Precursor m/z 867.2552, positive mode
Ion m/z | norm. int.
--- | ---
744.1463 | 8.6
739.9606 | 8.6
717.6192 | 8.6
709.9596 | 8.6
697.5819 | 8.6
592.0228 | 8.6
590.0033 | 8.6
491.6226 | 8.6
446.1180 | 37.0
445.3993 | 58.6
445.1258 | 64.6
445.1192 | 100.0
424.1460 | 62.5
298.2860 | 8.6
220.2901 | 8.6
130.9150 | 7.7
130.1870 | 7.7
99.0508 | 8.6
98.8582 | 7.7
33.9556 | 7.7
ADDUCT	[2M+Na]+
FORMULA	C20H26N2O4S2
PRECURSOR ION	C40H52N4NaO8S4+
SMILES	COC(=O)c1ccc(CSc2ccc(S(=O)(=O)N(C(C)C)C(C)C)cn2)cc1
INSTRUMENT	Bruker timsTOF Pro 2
COLLISION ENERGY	40 eV
CCS	270.9
